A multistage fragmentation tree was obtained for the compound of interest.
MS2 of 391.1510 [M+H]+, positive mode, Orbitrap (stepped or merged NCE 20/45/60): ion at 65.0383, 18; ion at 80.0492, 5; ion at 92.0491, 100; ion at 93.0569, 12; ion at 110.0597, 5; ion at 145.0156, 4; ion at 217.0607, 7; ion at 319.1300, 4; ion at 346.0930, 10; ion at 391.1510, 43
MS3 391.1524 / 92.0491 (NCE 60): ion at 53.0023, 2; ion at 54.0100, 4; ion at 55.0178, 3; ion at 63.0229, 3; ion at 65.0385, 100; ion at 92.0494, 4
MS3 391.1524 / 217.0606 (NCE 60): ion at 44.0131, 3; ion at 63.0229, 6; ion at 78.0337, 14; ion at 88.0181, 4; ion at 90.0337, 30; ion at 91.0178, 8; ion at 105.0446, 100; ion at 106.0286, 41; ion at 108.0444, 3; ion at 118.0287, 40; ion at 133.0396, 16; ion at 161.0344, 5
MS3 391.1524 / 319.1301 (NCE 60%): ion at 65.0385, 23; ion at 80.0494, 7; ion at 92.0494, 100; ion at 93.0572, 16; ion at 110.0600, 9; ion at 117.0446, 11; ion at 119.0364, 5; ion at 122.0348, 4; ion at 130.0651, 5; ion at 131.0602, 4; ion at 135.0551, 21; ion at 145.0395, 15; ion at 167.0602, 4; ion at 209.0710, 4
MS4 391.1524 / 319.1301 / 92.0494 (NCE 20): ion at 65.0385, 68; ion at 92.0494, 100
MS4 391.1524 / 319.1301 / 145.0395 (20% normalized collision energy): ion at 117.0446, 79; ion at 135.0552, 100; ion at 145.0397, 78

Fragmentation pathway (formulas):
C20H19N6O3+, minus C14H13N5O3 gives C6H6N+
C20H19N6O3+, minus C9H10N4 gives C11H9N2O3+
C20H19N6O3+, minus C3H4O2 gives C17H15N6O+, minus C11H9N5O gives C6H6N+
C20H19N6O3+, minus C3H4O2 gives C17H15N6O+, minus C9H10N4 gives C8H5N2O+
FORMULA	C20H18N6O3
SMILES	CCn1c(=O)[nH]c2cc(C(=O)Nc3cnn(Cc4cccnc4)c3)ccc2c1=O
